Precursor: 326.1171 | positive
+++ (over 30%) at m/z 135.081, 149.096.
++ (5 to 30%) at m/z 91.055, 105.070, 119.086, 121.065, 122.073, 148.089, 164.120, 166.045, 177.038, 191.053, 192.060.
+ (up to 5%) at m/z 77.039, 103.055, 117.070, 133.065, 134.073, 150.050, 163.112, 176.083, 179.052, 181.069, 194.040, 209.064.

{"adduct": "[M+H]+", "formula": "C14H19N3O4S", "smiles": "c1(NS(=O)(=O)c2cc(C)c(OC)cc2C(C)C)nonc1C", "instrument": "Bruker timsTOF Pro 2", "collision_energy": "40 eV", "ccs": "175.7"}
